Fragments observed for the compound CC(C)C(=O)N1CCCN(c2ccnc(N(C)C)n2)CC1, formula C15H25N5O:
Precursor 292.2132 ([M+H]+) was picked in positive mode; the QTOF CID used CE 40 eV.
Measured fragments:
222.172:100[C11H20N5+] 165.114:91[C8H13N4+] 179.130:38[C9H15N4+] 151.098:35[C7H11N4+] 292.214:23[C15H26N5O+] 122.072:10[C6H8N3+] 84.081:10[C5H10N+] 152.106:8[C9H14NO+] 139.099:8[C6H11N4+] 154.123:7[C9H16NO+] 220.156:6[C11H18N5+] 128.107:6[C7H14NO+] 177.114:6[C9H13N4+] 194.141:5[C9H16N5+] 167.129:3[C8H15N4+]
